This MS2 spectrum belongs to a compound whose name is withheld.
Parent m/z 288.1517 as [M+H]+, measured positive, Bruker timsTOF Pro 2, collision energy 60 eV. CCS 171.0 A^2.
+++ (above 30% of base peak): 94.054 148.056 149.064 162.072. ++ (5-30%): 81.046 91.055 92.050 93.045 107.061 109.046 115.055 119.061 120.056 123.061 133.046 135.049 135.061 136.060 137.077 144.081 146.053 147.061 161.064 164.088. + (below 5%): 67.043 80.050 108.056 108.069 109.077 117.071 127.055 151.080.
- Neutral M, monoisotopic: 287.1434
- What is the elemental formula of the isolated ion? C16H19FN3O+
- Exercise: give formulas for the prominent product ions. 162.072 C10H9FN+; 149.064 C9H8FN+; 148.056 C9H7FN+
- What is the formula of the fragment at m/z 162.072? C10H9FN+
- For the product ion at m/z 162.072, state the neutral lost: C6H10N2O
- Key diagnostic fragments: 109.046 = fluorobenzyl
- What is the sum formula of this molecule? C16H18FN3O
- Ring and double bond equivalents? 9
- Functional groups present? tertiary amine, benzene ring, morpholine, pyrimidine, aryl fluoride
- Library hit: 2-(4-fluoro-3-methylphenyl)-4-[(pyrimidin-2-yl)methyl]morpholine
- Output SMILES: Cc1cc(C2CN(Cc3ncccn3)CCO2)ccc1F
